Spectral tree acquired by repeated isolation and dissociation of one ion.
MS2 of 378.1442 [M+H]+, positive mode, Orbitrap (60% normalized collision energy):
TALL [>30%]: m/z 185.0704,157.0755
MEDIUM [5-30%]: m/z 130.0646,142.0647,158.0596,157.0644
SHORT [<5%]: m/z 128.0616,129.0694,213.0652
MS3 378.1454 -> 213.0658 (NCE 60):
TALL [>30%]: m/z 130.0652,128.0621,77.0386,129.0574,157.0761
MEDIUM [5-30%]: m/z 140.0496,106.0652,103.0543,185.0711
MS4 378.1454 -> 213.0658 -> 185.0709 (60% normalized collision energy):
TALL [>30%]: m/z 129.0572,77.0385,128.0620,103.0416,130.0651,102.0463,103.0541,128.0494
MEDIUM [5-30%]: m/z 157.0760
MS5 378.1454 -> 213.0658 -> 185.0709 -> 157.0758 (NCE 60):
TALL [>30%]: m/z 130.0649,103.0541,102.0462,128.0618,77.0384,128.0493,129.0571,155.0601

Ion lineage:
C21H20N3O4+ -(C9H11NO2)-> C12H9N2O2+ -(CO)-> C11H9N2O+ -(CO)-> C10H9N2+
Question: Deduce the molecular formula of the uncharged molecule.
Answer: C21H19N3O4
Question: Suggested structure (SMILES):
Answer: O=C(Cn1nc(-c2ccccc2)ccc1=O)NC(Cc1ccccc1)C(=O)O
